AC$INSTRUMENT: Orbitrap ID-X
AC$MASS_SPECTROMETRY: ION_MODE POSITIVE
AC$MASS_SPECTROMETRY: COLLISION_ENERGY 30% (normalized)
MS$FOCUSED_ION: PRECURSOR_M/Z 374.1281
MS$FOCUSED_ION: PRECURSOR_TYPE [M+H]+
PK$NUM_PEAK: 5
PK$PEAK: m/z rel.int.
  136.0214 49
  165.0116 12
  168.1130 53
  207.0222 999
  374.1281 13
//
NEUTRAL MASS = 373.1209
PRECURSOR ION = C17H20N5O3S+
FRAGMENTS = 207.0222 C9H7N2O2S+; 168.1130 C8H14N3O+
FORMULA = C17H19N5O3S
RDBE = 11
GROUPS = amide; piperidine; thiophene
SMILES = Cc1noc(C2CCN(C(=O)CCc3nnc(-c4ccsc4)o3)CC2)n1
